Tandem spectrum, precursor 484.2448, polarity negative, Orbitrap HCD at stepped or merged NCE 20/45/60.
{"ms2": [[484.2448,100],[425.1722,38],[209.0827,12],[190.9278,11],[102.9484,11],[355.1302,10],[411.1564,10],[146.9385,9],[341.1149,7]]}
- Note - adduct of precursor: [M-H]-
- Suggest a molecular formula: C27H31N7O2
- Key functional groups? amide, methoxy, tertiary amine, aniline nitrogen, benzene ring, indole, pyrimidine
- Proposed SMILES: O=C(C=C)Nc1cc(Nc2nccc(-c3c[nH]c4ccccc34)n2)c(OC)cc1N(C)CCN(C)C
